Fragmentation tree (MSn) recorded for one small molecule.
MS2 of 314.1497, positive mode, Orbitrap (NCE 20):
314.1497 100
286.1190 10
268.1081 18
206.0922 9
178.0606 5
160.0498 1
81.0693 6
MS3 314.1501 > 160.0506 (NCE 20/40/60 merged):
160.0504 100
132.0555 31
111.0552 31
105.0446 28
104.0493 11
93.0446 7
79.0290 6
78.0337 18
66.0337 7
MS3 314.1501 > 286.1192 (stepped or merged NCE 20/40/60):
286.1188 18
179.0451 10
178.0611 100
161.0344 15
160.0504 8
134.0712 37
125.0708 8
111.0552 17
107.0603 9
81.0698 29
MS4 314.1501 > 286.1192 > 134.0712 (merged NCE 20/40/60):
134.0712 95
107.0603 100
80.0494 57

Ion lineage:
C17H20N3O3+ -(C9H14O2)-> C8H6N3O+
C17H20N3O3+ -(C2H4)-> C15H16N3O3+ -(C8H8O3)-> C7H8N3+
{"adduct": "[M+H]+", "formula": "C17H19N3O3", "smiles": "C(C)OC(=O)c1cnn2ccc(NC(=O)C3CC=CCC3)cc12"}
